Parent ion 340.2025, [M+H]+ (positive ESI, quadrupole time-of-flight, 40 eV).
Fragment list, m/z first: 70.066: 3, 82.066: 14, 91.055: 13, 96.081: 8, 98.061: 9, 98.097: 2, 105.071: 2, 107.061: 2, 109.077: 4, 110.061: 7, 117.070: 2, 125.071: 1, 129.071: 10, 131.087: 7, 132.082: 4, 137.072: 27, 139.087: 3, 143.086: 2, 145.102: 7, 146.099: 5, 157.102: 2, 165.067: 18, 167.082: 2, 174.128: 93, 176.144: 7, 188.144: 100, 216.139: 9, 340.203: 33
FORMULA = C20H25N3O2
NAME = 3-[2-(4-benzylpiperidin-1-yl)-2-oxoethyl]-5,6-dimethyl-3,4-dihydropyrimidin-4-one
SMILES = Cc1ncn(CC(=O)N2CCC(Cc3ccccc3)CC2)c(=O)c1C
